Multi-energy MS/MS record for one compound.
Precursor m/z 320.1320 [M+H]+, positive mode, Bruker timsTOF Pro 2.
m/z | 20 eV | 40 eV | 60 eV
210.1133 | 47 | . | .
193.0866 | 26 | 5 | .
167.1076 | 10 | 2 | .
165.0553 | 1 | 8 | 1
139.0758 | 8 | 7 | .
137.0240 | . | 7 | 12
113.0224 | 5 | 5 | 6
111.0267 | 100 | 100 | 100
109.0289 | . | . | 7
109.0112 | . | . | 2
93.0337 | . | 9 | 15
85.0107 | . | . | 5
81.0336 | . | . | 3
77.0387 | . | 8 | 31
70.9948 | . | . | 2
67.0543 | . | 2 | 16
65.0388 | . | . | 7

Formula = C17H21NO3S
Smiles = CCOc1ccc(C(=O)NC(C)c2cccs2)cc1OCC
Name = 3,4-diethoxy-N-[1-(thiophen-2-yl)ethyl]benzamide
